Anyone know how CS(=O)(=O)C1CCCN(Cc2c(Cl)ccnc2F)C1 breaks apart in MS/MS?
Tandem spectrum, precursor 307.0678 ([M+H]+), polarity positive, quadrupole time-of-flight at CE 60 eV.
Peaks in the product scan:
144.001 : 999 <C6H4ClFN+>; 117.989 : 25; 116.991 : 205; 109.033 : 145 <C3H9O2S+>; 108.025 : 123 <C6H3FN+>
99.000 : 40; 90.975 : 35; 82.065 : 28 <C5H8N+>; 72.984 : 25
